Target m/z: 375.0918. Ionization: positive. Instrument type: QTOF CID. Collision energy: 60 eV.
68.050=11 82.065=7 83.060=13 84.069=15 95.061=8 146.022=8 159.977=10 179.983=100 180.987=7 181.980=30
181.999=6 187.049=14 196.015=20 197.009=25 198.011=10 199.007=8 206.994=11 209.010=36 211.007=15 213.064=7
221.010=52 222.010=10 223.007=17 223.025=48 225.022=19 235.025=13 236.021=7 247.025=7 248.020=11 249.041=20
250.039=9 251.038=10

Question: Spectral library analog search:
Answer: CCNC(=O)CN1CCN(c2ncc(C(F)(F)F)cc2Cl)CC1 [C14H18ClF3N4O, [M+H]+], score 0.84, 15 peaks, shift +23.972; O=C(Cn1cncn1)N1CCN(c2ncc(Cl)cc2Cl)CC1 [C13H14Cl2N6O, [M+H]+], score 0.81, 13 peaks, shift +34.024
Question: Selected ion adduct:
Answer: [M+H]+
Question: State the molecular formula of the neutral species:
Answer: C14H14ClF3N6O
Question: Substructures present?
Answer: amide; pyridine; piperazine; trifluoromethyl; aryl chloride
Question: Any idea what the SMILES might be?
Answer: O=C(Cn1ccnn1)N1CCN(c2ncc(C(F)(F)F)cc2Cl)CC1
